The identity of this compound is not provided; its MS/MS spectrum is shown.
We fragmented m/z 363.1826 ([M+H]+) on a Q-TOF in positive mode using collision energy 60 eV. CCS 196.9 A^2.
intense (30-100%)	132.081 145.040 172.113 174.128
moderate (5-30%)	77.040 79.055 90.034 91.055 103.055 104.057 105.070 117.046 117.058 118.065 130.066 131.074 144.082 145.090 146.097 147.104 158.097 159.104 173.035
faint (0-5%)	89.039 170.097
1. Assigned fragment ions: 174.128 C12H16N+; 172.113 C12H14N+; 145.040 C8H5N2O+; 132.081 C9H10N+; 130.066 C9H8N+
2. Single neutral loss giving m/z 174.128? C9H7N3O2
3. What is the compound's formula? C21H22N4O2
4. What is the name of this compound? 4-oxo-N-{1-[3-(pyrrolidin-1-yl)phenyl]ethyl}-1,4-dihydrocinnoline-3-carboxamide
5. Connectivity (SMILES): CC(NC(=O)c1n[nH]c2ccccc2c1=O)c1cccc(N2CCCC2)c1
